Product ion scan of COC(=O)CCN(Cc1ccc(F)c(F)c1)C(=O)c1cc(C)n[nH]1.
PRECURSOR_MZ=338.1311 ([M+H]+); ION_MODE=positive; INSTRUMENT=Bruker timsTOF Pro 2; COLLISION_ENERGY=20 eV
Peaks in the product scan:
<mz>127.0361 338.1315 264.0948 306.1058 235.0690 209.0892 109.0405 178.0618 230.0995 252.0953 180.0772</mz>
<intensity>1.00 0.50 0.31 0.25 0.18 0.10 0.10 0.08 0.07 0.03 0.02</intensity>
